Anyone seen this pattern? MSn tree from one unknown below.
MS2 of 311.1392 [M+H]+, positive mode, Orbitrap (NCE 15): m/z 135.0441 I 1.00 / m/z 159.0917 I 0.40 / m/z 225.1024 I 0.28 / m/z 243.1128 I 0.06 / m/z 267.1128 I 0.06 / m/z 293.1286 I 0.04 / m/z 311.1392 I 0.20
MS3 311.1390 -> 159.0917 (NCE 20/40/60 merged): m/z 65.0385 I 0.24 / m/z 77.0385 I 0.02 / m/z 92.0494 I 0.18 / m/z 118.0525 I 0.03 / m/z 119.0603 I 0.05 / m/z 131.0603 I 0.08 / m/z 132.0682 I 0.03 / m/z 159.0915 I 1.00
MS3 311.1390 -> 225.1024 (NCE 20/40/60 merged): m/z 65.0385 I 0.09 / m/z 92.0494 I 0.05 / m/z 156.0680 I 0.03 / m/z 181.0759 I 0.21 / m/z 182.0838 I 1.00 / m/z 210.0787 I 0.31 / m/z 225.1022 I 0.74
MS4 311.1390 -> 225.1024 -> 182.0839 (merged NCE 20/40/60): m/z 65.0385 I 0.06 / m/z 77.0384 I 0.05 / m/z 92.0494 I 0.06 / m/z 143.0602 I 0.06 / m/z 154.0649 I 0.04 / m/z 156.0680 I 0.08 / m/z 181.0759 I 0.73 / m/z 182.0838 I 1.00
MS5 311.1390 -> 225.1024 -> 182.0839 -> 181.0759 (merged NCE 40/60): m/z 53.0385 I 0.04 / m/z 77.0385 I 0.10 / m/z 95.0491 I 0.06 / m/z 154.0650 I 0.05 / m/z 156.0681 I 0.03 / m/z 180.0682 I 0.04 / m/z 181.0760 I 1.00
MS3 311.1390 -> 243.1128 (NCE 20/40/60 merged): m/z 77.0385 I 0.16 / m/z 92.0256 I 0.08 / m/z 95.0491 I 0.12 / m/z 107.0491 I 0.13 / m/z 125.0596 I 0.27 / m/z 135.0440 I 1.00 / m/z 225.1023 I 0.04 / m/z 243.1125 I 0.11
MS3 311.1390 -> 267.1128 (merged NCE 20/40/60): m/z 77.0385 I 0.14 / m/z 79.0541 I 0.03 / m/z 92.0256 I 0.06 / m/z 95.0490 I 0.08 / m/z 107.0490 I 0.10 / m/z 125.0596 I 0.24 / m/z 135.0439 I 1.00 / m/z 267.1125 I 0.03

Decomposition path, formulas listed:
C18H19N2O3+ -(C8H8O3)-> C10H11N2+
C18H19N2O3+ -(C4H6O2)-> C14H13N2O+ -(C2H3O)-> C12H10N2+ -(H)-> C12H9N2+
C18H19N2O3+ -(C4H4O)-> C14H15N2O2+
C18H19N2O3+ -(C2H4O)-> C16H15N2O2+
Question: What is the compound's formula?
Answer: C18H18N2O3
Question: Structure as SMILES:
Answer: COc1cccc(C(=O)N2c3ccccc3NC(=O)CC2C)c1
